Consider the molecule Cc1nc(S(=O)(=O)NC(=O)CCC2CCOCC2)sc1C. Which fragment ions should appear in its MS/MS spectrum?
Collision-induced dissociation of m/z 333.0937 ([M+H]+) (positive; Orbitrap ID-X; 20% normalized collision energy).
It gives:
- INTENSE [>30%]: 95.085, 193.010
- MODERATE [5-30%]: 67.054, 123.080, 141.091
- FAINT [<5%]: 79.054, 81.070, 193.994
